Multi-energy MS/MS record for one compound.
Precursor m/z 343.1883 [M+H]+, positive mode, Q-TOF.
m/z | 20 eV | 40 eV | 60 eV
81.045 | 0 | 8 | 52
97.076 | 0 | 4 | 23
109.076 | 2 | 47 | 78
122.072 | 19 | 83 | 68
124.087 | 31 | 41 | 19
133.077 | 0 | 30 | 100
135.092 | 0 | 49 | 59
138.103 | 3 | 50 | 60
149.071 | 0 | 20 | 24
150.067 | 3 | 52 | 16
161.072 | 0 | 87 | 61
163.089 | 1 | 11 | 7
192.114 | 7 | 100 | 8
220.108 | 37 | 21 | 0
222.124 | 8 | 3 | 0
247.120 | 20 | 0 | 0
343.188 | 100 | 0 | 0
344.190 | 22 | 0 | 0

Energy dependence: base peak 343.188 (C17H23N6O2+) at low CE -> 133.077 (C8H9N2+) at high CE.
formula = C17H22N6O2
smiles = Cc1c(C2C(C(=O)N3CCn4cncc4C3)CC(=O)N2C)cnn1C
